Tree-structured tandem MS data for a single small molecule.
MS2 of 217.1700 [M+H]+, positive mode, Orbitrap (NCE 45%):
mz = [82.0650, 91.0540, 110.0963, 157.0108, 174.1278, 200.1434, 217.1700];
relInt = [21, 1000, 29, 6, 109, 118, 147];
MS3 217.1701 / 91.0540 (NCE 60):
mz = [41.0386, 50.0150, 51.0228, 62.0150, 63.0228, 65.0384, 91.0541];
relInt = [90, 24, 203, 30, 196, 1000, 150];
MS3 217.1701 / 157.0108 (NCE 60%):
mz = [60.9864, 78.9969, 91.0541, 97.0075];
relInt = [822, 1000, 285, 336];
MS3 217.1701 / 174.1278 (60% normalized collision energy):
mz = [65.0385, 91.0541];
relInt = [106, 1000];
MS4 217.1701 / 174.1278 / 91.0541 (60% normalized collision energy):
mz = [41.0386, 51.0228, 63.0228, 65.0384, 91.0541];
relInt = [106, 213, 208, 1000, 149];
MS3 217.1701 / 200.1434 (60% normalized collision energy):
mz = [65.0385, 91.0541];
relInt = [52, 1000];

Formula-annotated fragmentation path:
C14H21N2+, minus C7H14N2 gives C7H7+
C14H21N2+, minus C2H5N gives C12H16N+, minus C5H9N gives C7H7+
C14H21N2+, minus H3N gives C14H18N+
FORMULA	C14H20N2
SMILES	NC1CC2CCC(C1)N2Cc1ccccc1
NAME	8-benzyl-8-azabicyclo[3.2.1]octan-3-amine
